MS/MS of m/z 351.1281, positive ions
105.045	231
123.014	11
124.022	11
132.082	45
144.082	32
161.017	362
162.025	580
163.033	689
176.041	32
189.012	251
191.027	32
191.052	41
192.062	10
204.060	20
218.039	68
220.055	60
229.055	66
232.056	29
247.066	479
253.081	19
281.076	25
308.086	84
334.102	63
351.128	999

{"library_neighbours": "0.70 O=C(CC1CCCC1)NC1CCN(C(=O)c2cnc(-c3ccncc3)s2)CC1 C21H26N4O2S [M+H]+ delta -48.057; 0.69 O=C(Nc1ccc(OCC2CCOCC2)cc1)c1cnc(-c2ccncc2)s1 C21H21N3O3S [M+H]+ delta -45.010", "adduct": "[M+H]+", "formula": "C19H18N4OS", "precursor_ion": "C19H19N4OS+", "fragments": "247.066 C11H11N4OS+; 163.033 C8H7N2S+; 162.025 C8H6N2S+", "smiles": "NC1CN(C(=O)c2cnc(-c3ccncc3)s2)CC1c1ccccc1", "name": "(3S,4R)-4-phenyl-1-[2-(pyridin-4-yl)-1,3-thiazole-5-carbonyl]pyrrolidin-3-amine", "instrument": "Bruker timsTOF Pro 2", "collision_energy": "40 eV", "ccs": "195.4"}
